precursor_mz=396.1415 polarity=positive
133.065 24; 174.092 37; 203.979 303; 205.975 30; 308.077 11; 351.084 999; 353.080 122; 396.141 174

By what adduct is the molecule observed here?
[M+H]+
So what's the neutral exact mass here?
395.1337
Formula:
C18H25N3O3S2
Determine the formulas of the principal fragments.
351.084 C16H19N2O3S2+; 203.979 C6H6NO3S2+; 174.092 C11H12NO+
Which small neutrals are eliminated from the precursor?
C2H7N (dimethylamine or ethylamine) to 351.084
Functional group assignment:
amide; tertiary amine; sulfonamide; benzene ring; thiophene
Deduced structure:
CCc1ccc(C(CNC(=O)c2sc(S(N)(=O)=O)cc2C)N(C)C)cc1
Which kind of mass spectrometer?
Bruker timsTOF Pro 2
Which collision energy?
20 eV
CCS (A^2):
202.4
